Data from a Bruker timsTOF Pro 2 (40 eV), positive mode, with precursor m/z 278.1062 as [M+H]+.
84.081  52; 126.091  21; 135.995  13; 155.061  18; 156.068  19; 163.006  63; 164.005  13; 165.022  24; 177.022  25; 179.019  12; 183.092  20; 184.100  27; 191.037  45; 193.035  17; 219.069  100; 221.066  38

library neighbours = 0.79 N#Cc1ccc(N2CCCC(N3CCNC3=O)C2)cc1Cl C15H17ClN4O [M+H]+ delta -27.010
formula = C14H16ClN3O
smiles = CC(=O)NC1CCCN(c2ccc(C#N)c(Cl)c2)C1
